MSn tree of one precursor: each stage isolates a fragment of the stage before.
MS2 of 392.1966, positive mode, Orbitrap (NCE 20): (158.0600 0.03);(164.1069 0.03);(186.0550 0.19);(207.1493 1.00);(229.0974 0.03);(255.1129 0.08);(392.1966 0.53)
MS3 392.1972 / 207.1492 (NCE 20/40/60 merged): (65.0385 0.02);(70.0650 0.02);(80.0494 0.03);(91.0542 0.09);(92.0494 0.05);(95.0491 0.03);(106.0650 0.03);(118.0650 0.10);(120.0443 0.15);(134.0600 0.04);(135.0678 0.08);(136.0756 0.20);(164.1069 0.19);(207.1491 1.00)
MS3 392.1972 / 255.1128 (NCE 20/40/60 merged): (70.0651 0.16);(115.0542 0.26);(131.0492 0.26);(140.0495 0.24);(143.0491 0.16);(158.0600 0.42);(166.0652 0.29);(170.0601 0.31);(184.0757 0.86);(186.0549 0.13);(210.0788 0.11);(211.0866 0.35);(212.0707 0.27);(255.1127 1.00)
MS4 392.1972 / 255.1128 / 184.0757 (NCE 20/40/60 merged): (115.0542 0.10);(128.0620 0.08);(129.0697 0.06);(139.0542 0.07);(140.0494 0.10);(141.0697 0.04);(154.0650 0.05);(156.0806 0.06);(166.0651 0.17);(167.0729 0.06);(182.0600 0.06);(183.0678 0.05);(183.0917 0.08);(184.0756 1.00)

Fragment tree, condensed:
C23H26N3O3+, minus C11H7NO2 gives C12H19N2O+
C23H26N3O3+, minus C8H11NO gives C15H15N2O2+, minus C3H5NO gives C12H10NO+
- Name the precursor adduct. [M+H]+
- From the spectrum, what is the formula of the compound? C23H25N3O3
- Compound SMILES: CCOc1ccccc1N1CCN(C(=O)Cc2cc3ccccc3c(=O)[nH]2)CC1
